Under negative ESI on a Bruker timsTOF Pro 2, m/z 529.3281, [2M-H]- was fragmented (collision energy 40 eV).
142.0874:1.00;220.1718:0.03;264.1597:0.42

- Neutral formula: C15H23NO3
- Assign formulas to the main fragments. 264.1597 C15H22NO3-; 220.1718 C14H22NO-; 142.0874 C7H12NO2-
- Which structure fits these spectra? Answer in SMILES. O=C(O)CC1CCCCN1C(=O)CC1=CCCCC1
- Known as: 2-{1-[2-(cyclohex-1-en-1-yl)acetyl]piperidin-2-yl}acetic acid
